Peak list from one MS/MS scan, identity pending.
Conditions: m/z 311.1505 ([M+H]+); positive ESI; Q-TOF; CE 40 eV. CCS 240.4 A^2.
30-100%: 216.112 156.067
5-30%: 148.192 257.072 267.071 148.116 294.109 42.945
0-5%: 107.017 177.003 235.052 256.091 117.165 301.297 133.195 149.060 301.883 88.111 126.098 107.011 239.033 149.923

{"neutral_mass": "310.1430", "precursor_ion": "C17H19N4O2+", "fragments": "149.060 C9H9O2+; 88.111 C5H14N+", "formula": "C17H18N4O2", "smiles": "COC1CC(COc2cccnc2)N(c2ccc(C#N)cn2)C1"}
